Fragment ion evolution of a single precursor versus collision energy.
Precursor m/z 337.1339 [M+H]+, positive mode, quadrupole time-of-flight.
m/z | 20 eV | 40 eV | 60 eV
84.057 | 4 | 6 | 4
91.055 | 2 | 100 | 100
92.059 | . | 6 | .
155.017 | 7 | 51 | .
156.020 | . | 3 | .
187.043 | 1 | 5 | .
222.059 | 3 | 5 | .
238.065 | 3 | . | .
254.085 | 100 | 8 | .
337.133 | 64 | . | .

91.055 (C7H7+) becomes the base peak at high energy, while 254.085 (C12H16NO3S+) holds that role at low energy.
1. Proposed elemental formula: C15H20N4O3S
2. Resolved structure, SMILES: COC1CC(c2nncn2C)N(S(=O)(=O)c2ccc(C)cc2)C1
